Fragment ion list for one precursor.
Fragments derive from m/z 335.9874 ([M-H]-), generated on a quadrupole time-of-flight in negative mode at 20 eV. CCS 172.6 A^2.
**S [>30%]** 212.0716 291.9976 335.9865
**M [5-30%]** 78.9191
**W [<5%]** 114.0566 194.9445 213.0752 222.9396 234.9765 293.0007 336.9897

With [M-H]- as the ion type, we get M = 335.9874 + 1.0073 = 336.9947.
The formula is C14H12BrNO4 (-0.9 ppm, RDBE 9).
Taking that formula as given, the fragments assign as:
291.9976 C13H11BrNO2-, loss of carbon dioxide (CO2)
212.0716 C13H10NO2-, loss of CHBrO2
194.9445 C8H4BrO-, loss of C6H7NO3
78.9191 Br-, loss of C14H11NO4; bromide
Annotation: o1c(C(=O)N2CCCC2C(=O)O)cc2cccc(Br)c12, C14H12BrNO4
